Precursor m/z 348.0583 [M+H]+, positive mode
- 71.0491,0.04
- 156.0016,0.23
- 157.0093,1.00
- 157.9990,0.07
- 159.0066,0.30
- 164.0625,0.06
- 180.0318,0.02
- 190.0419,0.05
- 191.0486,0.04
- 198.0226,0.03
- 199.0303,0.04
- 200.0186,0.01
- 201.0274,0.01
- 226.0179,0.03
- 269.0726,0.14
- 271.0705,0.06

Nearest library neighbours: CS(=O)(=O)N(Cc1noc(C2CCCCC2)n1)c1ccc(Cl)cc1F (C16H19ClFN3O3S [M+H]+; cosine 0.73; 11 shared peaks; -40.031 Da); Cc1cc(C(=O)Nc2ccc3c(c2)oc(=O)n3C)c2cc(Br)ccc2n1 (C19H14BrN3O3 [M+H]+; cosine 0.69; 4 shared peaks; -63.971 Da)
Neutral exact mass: 347.0507
Formulas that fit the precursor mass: C10H10FN5O8 (-0.9 ppm), C13H15ClFN3O3S (+1.0 ppm), C8H19Cl2N7S2 (-2.9 ppm), C8H13ClF3N7OS (-9.4 ppm); 108 CHNOPSFCl formulas within 10 ppm
Molecular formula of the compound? C13H15ClFN3O3S
Structure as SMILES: CCCc1nc(CN(c2ccc(Cl)cc2F)S(C)(=O)=O)no1
MS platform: Bruker timsTOF Pro 2
Energy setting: 40 eV
CCS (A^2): 172.6
